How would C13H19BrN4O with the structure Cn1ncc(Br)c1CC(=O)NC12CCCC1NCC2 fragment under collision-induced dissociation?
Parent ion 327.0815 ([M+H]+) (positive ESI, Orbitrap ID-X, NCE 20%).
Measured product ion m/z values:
81.070  5 / 108.081  2
110.096  22 / 217.992  4
327.081  100
